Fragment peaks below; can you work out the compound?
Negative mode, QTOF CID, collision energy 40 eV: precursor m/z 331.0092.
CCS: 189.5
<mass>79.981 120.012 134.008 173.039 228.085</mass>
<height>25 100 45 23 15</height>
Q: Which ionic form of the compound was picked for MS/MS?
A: [M-H]-
Q: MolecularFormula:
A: C11H13ClN4O2S2
Q: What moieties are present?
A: sulfonamide, thiophene, aryl chloride
Q: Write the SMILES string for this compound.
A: O=S(=O)(NCc1cn(Cc2ccc(Cl)s2)nn1)C1CC1
